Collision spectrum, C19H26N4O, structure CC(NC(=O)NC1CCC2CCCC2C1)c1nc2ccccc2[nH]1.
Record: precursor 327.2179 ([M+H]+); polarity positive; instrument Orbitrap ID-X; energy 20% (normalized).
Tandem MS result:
• 162.1024 ; intensité 100 C9H12N3+
• 188.0818 ; intensité 60 C10H10N3O+
• 145.0759 ; intensité 27 C9H9N2+
• 327.2180 ; intensité 19 C19H27N4O+
• 185.0708 ; intensité 6
• 146.0961 ; intensité 4 C10H12N+
• 140.1433 ; intensité 4 C9H18N+
• 126.1273 ; intensité 2 C8H16N+
